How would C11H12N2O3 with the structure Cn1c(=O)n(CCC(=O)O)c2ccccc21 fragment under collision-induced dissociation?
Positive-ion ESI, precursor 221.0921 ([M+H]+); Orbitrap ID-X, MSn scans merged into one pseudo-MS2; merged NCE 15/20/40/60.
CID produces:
55.0178:8 65.0385:34 91.0416:2 92.0494:33 95.0491:3 118.0525:8 133.0760:41 149.0710:5 161.0710:100 203.0816:58 221.0923:18
